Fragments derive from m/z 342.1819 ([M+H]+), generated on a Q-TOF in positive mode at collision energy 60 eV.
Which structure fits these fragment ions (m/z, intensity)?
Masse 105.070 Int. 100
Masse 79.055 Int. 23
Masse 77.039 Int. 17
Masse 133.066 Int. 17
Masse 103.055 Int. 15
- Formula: C19H23N3O3
- Structure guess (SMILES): Cc1cc(C(=O)N2CCCC(NC(=O)c3c(C)cccc3C)C2)on1
